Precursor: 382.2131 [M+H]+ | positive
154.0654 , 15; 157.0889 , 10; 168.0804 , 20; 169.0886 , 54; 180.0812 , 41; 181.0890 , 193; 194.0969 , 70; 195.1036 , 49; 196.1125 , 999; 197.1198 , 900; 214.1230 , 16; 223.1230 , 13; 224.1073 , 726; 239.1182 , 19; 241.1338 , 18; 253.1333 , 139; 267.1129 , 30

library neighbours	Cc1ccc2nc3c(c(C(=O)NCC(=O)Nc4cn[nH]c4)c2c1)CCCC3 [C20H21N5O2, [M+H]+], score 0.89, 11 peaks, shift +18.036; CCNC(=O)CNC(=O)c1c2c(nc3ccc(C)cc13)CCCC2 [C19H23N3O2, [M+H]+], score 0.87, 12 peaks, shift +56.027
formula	C22H27N3O3
precursor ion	C22H28N3O3+
smiles	Cc1ccc2nc3c(c(C(=O)NCC4(C(N)=O)CCOCC4)c2c1)CCCC3
instrument	Bruker timsTOF Pro 2
collision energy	60 eV
ccs	196.0
